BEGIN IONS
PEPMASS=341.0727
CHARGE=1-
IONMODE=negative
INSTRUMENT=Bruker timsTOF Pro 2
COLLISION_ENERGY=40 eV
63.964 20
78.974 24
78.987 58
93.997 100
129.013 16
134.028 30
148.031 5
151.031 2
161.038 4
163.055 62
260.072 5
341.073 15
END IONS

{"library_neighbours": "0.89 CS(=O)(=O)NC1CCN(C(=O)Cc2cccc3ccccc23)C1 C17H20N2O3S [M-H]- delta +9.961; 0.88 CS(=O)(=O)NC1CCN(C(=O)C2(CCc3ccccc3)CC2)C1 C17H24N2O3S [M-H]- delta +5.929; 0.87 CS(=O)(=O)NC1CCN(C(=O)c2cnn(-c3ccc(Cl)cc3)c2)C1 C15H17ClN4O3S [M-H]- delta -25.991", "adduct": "[M-H]-", "candidate_formulas": "C15H19ClN2O3S (-1.5 ppm), C15H16ClFN2O4 (+5.0 ppm), C13H15F5N2OS (-7.5 ppm); 100 CHNOPSFCl formulas within 10 ppm", "formula": "C15H19ClN2O3S", "precursor_ion": "C15H18ClN2O3S-", "rdbe": "7", "smiles": "CS(=O)(=O)NC1CCN(C(=O)C2CC2c2ccc(Cl)cc2)C1"}
